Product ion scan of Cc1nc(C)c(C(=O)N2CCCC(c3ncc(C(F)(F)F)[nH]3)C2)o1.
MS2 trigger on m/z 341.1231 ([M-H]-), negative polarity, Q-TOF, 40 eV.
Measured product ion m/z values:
picco 96.0454: 2 C5H6NO-,
picco 129.0272: 2 C5H3F2N2-,
picco 148.0262: 9 C5H3F3N2-,
picco 161.0337: 6 C6H4F3N2-,
picco 198.0846: 3 C9H10F2N3-,
picco 201.0647: 4 C9H8F3N2-,
picco 216.0755: 12 C9H9F3N3-,
picco 217.0834: 3,
picco 218.0917: 100 C9H11F3N3-,
picco 244.0706: 8 C10H9F3N3O-,
picco 281.1043: 3 C15H13N4O2-,
picco 301.1119: 8 C15H14FN4O2-,
picco 341.1238: 46 C15H16F3N4O2-
CCS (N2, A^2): 177.1
